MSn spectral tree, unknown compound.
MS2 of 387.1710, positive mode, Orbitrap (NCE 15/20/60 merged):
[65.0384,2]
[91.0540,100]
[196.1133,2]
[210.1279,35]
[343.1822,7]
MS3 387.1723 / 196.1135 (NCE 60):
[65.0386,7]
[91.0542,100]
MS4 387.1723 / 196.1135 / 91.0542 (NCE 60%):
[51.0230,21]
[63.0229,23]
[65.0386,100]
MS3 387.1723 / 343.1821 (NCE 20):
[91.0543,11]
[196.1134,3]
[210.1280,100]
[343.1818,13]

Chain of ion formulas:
C21H24FN2O4+, minus C10H9NO3 gives C11H15FNO+, minus C4H8FNO gives C7H7+
C21H24FN2O4+, minus CO2 gives C20H24FN2O2+
- Ion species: [M+H]+
- Deduce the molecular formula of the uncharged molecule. C21H23FN2O4
- Write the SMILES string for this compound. CC(NC(=O)C(Cc1ccccc1)NC(=O)OCc1ccccc1)C(=O)CF
